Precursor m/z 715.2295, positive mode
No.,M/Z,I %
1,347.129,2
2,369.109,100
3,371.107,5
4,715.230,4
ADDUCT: [2M+Na]+
NEUTRAL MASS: 346.1197
FORMULA: C17H19ClN4O2
PRECURSOR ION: C34H38Cl2N8NaO4+
INSTRUMENT: Bruker timsTOF Pro 2
COLLISION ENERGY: 20 eV
CCS: 260.2
